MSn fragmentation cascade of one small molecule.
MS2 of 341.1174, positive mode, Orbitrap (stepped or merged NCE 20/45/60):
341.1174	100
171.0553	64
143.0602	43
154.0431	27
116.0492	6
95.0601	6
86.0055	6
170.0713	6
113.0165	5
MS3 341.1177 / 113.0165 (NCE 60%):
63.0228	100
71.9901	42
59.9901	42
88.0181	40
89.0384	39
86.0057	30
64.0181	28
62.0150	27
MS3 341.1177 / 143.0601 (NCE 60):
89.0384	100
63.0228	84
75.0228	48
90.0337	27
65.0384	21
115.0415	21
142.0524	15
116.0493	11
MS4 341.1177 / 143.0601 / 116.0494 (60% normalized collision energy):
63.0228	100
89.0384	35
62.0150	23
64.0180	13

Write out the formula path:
C16H17N6OS+, minus C12H12N4O gives C4H5N2S+
C16H17N6OS+, minus C7H10N4OS gives C9H7N2+, minus CHN gives C8H6N+
The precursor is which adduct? [M+H]+. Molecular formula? C16H16N6OS. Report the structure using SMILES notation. Cc1nnc(N2CC(NC(=O)c3cccc(-n4cccn4)c3)C2)s1.
